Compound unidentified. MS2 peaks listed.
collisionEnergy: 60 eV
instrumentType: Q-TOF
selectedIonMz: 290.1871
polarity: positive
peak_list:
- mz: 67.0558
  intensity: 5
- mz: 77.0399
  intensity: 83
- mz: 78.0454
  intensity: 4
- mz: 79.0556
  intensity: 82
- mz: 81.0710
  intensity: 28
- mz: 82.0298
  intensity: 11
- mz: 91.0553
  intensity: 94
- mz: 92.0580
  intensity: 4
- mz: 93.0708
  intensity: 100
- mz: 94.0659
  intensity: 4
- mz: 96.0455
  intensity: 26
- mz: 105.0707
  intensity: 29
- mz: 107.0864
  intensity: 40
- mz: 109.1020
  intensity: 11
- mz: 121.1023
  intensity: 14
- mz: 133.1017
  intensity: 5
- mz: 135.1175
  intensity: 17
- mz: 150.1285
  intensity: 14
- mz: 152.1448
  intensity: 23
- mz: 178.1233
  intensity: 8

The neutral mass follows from [M+H]+ as 290.1871 - 1.0073 = 289.1798 Da.
10 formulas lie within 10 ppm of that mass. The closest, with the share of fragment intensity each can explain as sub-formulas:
C9H23N9S +0.4 ppm, 83%
C13H24FN3O3 -1.2 ppm, 77%
C16H23N3O2 +2.8 ppm, 99%
C9H20FN9O +8.1 ppm, 96%
C11H21F2N7 -9.8 ppm, 92%
Anyone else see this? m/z 152.1448 fits C10H18N+ from C16H23N3O2 but nothing from C9H20FN9O.
Fragments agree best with C16H23N3O2, which has 7 rings plus double bonds and a +2.8 ppm error.
Formulas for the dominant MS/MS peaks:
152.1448 C10H18N+, loss of C6H6N2O2
107.0864 C8H11+, loss of C8H13N3O2
105.0707 C8H9+, loss of C8H15N3O2
96.0455 C5H6NO+, loss of C11H18N2O
93.0708 C7H9+, loss of C9H15N3O2
91.0553 C7H7+, loss of C9H17N3O2
81.0710 C6H9+, loss of C10H15N3O2
79.0556 C6H7+, loss of C10H17N3O2
77.0399 C6H5+, loss of C10H19N3O2
The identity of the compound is Cc1cc(CNC(=O)N2CC3C4CCC(CC4)C3C2)on1, formula C16H23N3O2.
